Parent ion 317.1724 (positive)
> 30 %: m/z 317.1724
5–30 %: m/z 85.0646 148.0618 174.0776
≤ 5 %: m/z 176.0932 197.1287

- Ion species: [M+H]+
- Formula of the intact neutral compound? C15H20N6O2
- Top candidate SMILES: CN(C(=O)C1CCCCO1)C1CN(c2ccc3nncn3n2)C1
- Instrument: Orbitrap ID-X
- Which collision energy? NCE 20%
